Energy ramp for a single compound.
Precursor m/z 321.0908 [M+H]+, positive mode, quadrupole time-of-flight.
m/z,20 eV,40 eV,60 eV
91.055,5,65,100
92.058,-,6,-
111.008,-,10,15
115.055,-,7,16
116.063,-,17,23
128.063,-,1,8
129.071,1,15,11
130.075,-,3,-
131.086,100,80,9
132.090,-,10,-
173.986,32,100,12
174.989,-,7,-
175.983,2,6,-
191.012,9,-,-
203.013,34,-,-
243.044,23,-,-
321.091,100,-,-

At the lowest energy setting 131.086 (C10H11+) is the base peak; at the highest, 91.055 (C7H7+) is.
{"fragments": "243.044 C9H11N2O4S+; 173.986 C5H4NO4S+; 131.086 C10H11+; 129.071 C10H9+; 116.063 C9H8+; 115.055 C9H7+; 91.055 C7H7+", "formula": "C15H16N2O4S", "smiles": "C1(c2ccccc2)CCCN1C(=O)c1ccc(S(N)(=O)=O)o1"}
